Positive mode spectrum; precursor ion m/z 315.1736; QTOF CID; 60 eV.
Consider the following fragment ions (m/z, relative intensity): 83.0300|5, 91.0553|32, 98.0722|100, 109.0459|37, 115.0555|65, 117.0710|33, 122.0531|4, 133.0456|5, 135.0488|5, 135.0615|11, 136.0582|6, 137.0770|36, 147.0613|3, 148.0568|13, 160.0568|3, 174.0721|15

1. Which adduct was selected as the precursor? [M+H]+
2. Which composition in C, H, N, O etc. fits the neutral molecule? C16H19FN6
3. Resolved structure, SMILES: Cc1nc(C)n(Cc2cn(C(C)c3ccc(F)cc3C)nn2)n1
4. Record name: 1-({1-[(1S)-1-(4-fluoro-2-methylphenyl)ethyl]-1H-1,2,3-triazol-4-yl}methyl)-3,5-dimethyl-1H-1,2,4-triazole
